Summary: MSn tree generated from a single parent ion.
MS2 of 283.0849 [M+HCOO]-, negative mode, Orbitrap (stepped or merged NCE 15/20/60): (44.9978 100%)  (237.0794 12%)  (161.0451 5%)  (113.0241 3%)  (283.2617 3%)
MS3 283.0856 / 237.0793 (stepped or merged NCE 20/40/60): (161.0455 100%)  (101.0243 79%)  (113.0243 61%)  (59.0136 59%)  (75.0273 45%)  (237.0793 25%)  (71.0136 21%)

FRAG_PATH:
C10H19O7S-, minus CH2O2 gives C9H17O5S-
- Determine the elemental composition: C9H18O5S
- Structural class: Carbohydrates and carbohydrate conjugates
- Connectivity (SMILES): S(C(C)C)C1OC(CO)C(O)C(O)C1O
- Substance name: IPTG
